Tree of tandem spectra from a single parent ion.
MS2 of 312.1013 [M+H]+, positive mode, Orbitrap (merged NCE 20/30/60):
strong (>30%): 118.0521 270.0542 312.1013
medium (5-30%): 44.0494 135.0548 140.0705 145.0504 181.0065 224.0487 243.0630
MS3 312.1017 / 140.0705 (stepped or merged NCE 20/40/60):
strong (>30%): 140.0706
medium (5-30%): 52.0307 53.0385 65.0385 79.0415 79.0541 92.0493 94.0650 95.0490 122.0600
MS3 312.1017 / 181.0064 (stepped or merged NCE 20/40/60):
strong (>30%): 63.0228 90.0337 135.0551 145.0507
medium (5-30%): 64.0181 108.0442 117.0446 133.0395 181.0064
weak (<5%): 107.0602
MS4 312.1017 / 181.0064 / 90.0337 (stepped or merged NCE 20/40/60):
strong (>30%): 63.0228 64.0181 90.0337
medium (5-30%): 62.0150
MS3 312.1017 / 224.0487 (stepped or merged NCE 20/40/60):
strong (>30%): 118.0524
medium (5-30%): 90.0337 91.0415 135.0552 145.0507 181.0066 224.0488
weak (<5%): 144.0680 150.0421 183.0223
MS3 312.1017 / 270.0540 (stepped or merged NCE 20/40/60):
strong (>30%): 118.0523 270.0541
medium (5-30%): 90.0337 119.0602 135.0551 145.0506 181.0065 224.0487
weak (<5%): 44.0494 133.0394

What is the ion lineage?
C13H18N3O4S+, minus C6H13NO2 gives C7H5N2O2S+
C13H18N3O4S+, minus C4H8O2 gives C9H10N3O2S+
C13H18N3O4S+, minus C3H6 gives C10H12N3O4S+
Identify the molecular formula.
C13H17N3O4S
Identify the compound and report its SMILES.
CC(NS(=O)(=O)c1ccc2c(cnn2C(C)C)c1)C(=O)O
